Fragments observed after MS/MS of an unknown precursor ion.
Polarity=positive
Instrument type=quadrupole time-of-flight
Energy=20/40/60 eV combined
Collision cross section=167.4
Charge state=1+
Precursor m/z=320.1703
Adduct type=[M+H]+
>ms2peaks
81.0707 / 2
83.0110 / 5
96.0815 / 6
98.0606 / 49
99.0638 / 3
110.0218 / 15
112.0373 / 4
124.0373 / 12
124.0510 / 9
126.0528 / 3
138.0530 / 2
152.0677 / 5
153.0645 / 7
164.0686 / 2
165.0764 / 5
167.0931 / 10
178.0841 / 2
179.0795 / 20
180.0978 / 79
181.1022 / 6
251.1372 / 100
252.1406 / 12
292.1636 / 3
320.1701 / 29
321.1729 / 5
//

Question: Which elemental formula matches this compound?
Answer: C13H20F3N5O
Question: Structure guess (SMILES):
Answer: CC1(C)CN(CC(F)(F)F)CCN1C(=O)CCn1ccnn1
Question: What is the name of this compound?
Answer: 1-[2,2-dimethyl-4-(2,2,2-trifluoroethyl)piperazin-1-yl]-3-(1H-1,2,3-triazol-1-yl)propan-1-one
